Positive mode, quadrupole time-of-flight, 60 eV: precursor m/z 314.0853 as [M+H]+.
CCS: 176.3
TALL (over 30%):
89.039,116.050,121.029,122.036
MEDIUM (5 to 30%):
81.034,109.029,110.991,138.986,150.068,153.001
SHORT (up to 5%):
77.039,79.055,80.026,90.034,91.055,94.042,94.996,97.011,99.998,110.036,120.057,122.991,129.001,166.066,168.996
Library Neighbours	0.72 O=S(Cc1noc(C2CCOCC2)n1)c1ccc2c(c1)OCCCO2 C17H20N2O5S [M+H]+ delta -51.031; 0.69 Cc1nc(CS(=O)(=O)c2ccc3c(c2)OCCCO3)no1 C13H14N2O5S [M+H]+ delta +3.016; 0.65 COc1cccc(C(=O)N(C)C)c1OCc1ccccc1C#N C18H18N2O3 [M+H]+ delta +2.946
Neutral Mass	313.0773
Formula	C17H15NO3S
Smiles	N#Cc1ccc(CS(=O)c2ccc3c(c2)OCCCO3)cc1
